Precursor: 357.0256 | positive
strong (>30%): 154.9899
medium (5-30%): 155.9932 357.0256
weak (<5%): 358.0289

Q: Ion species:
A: [M+H]+
Q: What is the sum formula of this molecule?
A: C15H8ClF3N2O3
Q: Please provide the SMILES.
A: c1cccc(OC(F)(F)F)c1-c1noc(-c2cccc(Cl)c2O)n1
Q: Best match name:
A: 2-chloro-6-{3-[2-(trifluoromethoxy)phenyl]-1,2,4-oxadiazol-5-yl}phenol
Q: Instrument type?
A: Bruker timsTOF Pro 2
Q: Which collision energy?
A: 20 eV
Q: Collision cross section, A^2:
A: 166.5
